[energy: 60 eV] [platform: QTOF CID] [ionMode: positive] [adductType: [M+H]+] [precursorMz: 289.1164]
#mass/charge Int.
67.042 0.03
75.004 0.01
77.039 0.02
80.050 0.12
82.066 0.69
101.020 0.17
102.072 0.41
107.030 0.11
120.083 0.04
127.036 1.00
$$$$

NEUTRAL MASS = 288.1086
CANDIDATE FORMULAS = C15H19ClF2O (-0.4 ppm), C8H21N2O7P (+1.7 ppm), C13H15F3N2O2 (+1.9 ppm), C16H14F2N2O (+5.9 ppm); 34 CHNOPSFCl formulas within 10 ppm
FORMULA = C13H15F3N2O2
SMILES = O=C(NCc1ccc(F)c(F)c1)N1CC(F)CC1CO
